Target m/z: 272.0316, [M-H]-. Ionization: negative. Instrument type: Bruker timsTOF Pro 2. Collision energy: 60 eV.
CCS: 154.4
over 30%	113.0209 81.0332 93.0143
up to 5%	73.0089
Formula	C10H9F2N3O2S
Groups	sulfonamide, benzene ring, pyrazole, aryl fluoride
Smiles	Cn1ccc(NS(=O)(=O)c2ccc(F)c(F)c2)n1
